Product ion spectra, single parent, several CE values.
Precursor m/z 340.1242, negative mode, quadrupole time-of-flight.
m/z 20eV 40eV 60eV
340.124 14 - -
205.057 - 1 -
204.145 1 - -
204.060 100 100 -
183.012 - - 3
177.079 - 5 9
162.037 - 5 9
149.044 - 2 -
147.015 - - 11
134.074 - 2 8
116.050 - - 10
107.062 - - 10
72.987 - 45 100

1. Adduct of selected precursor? [M-H]-
2. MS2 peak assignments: 204.060 C10H10N3S-
3. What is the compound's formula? C17H19N5OS
4. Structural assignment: Cc1ccc(Cc2nnc(NC(=O)NC3CCCC3C#N)s2)cc1
